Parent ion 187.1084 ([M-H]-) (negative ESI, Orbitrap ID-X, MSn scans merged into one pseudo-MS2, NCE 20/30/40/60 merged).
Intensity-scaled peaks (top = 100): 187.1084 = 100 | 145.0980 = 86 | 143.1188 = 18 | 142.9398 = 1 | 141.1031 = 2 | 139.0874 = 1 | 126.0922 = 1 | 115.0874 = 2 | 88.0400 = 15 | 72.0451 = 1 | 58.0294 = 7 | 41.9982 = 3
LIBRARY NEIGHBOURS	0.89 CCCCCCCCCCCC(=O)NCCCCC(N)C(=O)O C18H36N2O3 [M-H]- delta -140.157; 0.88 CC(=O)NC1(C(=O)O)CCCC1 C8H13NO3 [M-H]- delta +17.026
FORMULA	C8H16N2O3
FRAGMENTS	145.0980 C6H13N2O2-, 143.1188 C7H15N2O-, 88.0400 C3H6NO2-
